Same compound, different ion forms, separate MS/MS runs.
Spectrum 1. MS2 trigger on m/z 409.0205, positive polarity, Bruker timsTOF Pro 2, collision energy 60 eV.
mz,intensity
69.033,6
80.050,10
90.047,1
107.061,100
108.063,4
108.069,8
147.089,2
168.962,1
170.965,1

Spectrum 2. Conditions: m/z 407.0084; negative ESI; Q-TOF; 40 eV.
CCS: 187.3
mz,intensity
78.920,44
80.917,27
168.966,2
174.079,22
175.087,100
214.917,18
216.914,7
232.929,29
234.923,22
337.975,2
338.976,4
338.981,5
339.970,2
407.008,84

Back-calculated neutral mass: 408.0132 from 409.0205 as [M+H]+; 408.0157 from 407.0084 as [M-H]-.
formula	C17H17BrN2O3S
fragments	from the [M-H]- precursor, 232.929 C7H6BrO2S-, 214.917 C7H4BrOS-, 175.087 C10H11N2O-, 174.079 C10H10N2O-, 78.920 Br-
smiles	Cc1ccc(Br)cc1S(=O)(=O)Nc1ccc(NC(=O)C2CC2)cc1
name	N-[4-(5-bromo-2-methylbenzenesulfonamido)phenyl]cyclopropanecarboxamide
